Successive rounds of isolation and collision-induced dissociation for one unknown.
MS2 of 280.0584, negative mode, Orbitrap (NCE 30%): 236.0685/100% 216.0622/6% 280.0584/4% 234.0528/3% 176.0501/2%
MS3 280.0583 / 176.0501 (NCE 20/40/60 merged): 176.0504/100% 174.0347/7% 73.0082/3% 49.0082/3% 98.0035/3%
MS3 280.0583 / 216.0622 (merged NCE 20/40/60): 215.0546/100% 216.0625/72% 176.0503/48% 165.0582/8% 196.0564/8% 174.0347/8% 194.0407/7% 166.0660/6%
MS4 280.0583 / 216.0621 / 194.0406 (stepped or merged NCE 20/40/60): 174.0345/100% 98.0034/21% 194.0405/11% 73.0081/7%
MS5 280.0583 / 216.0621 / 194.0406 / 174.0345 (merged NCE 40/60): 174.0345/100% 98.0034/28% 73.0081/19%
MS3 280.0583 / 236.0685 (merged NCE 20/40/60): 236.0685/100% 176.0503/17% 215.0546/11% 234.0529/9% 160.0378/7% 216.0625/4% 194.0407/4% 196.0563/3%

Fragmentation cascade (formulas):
C14H9F3NO2-, minus CH3F3O2 gives C13H6N-
C14H9F3NO2-, minus CHFO2 gives C13H8F2N-, minus FH3 gives C13H5FN-, minus FH gives C13H4N-
C14H9F3NO2-, minus CO2 gives C13H9F3N-
{"adduct": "[M-H]-", "formula": "C14H10F3NO2", "smiles": "O=C(O)c1ccccc1Nc1cccc(C(F)(F)F)c1", "name": "flufenamic acid"}
